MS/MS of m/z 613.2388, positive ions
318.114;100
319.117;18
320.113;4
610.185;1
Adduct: [2M+Na]+
Formula: C15H21NO3S
Instrument: Bruker timsTOF Pro 2
Collision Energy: stepped 20/40/60 eV
Ccs: 236.0
